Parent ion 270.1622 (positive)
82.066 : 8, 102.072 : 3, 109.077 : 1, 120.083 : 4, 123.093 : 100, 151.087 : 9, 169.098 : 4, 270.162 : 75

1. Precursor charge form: [M+H]+
2. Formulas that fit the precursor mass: C11H25FNO3P (-2.5 ppm), C12H25ClFNO2 (-3.2 ppm), C13H20FN3O2 (+3.6 ppm), C8H21ClFN7 (+6.8 ppm), C16H19N3O (+7.8 ppm); 11 CHNOPSFCl formulas within 10 ppm
3. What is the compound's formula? C13H20FN3O2
4. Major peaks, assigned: 120.083 C5H11FNO+, 82.066 C5H8N+
5. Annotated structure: Cc1nn(C)c(C)c1CC(=O)N1CC(F)CC1CO
6. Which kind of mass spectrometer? Bruker timsTOF Pro 2
7. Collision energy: stepped 20/40/60 eV
8. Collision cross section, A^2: 163.8
